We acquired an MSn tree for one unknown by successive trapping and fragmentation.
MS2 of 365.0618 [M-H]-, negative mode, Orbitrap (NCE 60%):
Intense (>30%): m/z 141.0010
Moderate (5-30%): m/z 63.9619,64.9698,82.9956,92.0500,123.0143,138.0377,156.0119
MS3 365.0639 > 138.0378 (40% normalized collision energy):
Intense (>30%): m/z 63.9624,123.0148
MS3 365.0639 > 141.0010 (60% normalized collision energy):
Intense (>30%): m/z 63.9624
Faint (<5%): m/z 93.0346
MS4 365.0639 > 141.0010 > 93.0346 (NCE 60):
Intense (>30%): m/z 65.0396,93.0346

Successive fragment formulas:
C16H17N2O4S2- -(C9H9NO4S)-> C7H8NS-
C16H17N2O4S2- -(C10H12N2O2S)-> C6H5O2S- -(OS)-> C6H5O-
Formula	C16H18N2O4S2
Smiles	O=C(O)c1sccc1CN1CCN(S(=O)(=O)c2ccccc2)CC1
Name	3-{[4-(benzenesulfonyl)piperazin-1-yl]methyl}thiophene-2-carboxylic acid
